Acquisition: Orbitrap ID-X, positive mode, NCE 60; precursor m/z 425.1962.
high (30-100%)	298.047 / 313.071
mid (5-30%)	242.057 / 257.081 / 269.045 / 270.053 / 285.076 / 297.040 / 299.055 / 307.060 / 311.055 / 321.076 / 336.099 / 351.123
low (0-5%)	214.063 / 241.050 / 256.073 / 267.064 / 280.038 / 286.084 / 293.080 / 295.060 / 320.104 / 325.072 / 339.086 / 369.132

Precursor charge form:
[M+H]+
State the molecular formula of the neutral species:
C25H28O6
What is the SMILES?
C(C)(C)=CCc1c(OC)c(OC)cc2oc3cc(O)c(CC=C(C)C)c(O)c3c(=O)c12
State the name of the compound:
Cowaxanthone B
Where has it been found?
Garcinia cowa
